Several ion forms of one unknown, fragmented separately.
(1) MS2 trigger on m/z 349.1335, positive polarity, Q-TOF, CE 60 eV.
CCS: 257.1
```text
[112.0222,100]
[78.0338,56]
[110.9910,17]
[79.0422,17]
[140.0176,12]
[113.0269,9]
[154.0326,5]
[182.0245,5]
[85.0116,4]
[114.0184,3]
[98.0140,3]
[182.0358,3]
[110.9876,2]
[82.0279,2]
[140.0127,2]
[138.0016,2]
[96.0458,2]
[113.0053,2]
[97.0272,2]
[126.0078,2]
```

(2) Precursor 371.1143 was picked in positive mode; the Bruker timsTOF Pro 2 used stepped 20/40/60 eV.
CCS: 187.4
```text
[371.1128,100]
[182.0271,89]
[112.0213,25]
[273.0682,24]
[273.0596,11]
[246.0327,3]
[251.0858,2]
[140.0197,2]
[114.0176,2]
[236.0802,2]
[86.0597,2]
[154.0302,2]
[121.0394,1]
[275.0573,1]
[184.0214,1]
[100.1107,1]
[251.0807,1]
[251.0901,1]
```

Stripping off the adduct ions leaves 348.1262 from 349.1335 as [M+H]+; 348.1251 from 371.1143 as [M+Na]+.
What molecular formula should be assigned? C16H20N4O3S. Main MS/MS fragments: from the [M+Na]+ precursor, 273.0682 C14H13N2O2S+; 182.0271 C8H8NO2S+; 112.0213 C5H6NS+. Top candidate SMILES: c1(CNC(C)=O)ccc(C(=O)N2CCCC2c2noc(CC)n2)s1.
